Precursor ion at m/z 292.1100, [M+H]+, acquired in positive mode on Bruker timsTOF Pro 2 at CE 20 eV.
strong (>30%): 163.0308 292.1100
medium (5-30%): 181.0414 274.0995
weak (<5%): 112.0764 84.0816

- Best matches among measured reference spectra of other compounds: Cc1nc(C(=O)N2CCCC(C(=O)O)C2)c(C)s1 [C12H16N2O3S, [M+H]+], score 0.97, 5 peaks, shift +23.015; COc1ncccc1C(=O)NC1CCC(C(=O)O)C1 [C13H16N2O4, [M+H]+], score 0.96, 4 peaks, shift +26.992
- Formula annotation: C14H14FN3O3
- Which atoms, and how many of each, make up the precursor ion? C14H15FN3O3+
- In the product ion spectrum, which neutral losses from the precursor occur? H2O (water) to 274.0995
- Which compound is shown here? 1-(6-fluoro-1H-1,3-benzodiazole-4-carbonyl)piperidine-3-carboxylic acid
- In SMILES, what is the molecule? O=C(O)C1CCCN(C(=O)c2cc(F)cc3[nH]cnc23)C1
